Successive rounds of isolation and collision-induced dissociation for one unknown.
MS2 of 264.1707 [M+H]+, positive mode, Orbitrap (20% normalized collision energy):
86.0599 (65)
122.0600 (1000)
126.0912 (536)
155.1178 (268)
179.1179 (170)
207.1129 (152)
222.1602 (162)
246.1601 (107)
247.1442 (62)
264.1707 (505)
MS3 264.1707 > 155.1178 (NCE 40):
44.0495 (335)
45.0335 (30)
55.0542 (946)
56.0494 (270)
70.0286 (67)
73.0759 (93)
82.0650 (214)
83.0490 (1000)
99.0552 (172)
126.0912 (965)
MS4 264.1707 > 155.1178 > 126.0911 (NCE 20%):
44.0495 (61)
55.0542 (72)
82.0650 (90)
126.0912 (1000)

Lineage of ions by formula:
C14H22N3O2+ -(C6H7NO)-> C8H15N2O+ -(CH3N)-> C7H12NO+
1. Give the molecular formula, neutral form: C14H21N3O2
2. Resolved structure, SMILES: CC1(C)CC(=O)NCCN1Cc1ncc(C2CC2)o1
